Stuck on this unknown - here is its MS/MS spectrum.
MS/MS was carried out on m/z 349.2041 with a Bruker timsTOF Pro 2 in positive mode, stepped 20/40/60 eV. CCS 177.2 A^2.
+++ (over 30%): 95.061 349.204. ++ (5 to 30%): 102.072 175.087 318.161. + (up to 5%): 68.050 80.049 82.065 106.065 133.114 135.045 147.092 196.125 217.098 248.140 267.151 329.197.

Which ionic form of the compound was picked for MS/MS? [M+H]+. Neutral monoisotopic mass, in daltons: 348.1962. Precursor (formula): C18H26FN4O2+. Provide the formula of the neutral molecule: C18H25FN4O2. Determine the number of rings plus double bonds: 8. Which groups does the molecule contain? amide, tertiary amine, pyrrolidine, furan, pyrazole. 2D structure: CN(CC1CC(F)CN1Cc1ccnn1C)C(=O)CCc1ccoc1.
